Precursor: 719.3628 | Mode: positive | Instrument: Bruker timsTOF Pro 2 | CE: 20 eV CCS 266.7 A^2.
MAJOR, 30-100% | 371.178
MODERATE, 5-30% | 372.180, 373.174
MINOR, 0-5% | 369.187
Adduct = [2M+Na]+
Neutral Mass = 348.1871
Formula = C19H28N2O2S
